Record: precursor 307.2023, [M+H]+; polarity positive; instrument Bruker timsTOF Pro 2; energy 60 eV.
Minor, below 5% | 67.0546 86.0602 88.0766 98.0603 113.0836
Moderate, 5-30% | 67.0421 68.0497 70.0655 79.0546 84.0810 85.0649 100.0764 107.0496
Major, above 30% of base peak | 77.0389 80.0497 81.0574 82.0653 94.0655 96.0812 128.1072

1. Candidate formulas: C14H27FN2O4 (-1.5 ppm), C17H26N2O3 (+2.2 ppm), C14H30N2O3S (-8.8 ppm); 14 CHNOPSFCl formulas within 10 ppm
2. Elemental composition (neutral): C17H26N2O3
3. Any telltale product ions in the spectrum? 77.0389 = phenyl, 70.0655 = pyrrolinium (proline/pyrrolidine immonium)
4. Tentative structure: COC1CC(CN(C)C(=O)CCOc2ccccc2)N(C)C1
